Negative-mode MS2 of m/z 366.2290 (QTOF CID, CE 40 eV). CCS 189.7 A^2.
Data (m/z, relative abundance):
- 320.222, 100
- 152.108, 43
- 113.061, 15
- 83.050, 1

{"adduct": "[M+HCOO]-", "formula": "C19H31NO3", "smiles": "O=C(CC1CC2CCC1C2)NC(C1CC1)C1(CO)CCOCC1"}
